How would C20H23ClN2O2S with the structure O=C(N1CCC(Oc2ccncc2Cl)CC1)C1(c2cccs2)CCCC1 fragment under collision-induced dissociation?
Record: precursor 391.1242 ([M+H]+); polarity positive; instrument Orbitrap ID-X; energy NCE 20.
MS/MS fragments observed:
Intense: 262.1259 [C15H20NOS+]; 220.0791 [C12H14NOS+]; 151.0575 [C9H11S+]; 130.0052 [C5H5ClNO+]
Faint: 192.0841 [C11H14NS+]; 163.0576 [C10H11S+]; 84.0806 [C5H10N+]
